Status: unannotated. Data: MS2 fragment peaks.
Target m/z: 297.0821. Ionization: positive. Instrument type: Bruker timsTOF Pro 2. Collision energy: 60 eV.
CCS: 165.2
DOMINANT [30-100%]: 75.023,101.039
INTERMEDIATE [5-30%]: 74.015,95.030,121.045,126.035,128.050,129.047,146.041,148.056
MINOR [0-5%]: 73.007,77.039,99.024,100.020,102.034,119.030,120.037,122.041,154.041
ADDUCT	[M+H]+
FORMULA	C12H13FN4O2S
SMILES	O=S(=O)(NCc1cn(-c2ccc(F)cc2)nn1)C1CC1
NAME	N-{[1-(4-fluorophenyl)-1H-1,2,3-triazol-4-yl]methyl}cyclopropanesulfonamide
